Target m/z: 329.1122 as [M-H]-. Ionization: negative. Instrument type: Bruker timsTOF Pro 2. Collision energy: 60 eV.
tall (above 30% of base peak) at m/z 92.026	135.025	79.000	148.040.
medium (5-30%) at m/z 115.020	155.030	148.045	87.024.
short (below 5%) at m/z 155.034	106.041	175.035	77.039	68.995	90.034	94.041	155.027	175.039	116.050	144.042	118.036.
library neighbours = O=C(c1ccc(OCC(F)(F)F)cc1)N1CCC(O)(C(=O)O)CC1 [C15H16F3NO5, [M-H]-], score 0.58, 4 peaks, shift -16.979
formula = C15H17F3N2O3
smiles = c1ccc(OCC(F)(F)F)cc1C(=O)NCC1CCCC(=O)N1
name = N-{[(2R)-6-oxopiperidin-2-yl]methyl}-3-(2,2,2-trifluoroethoxy)benzamide
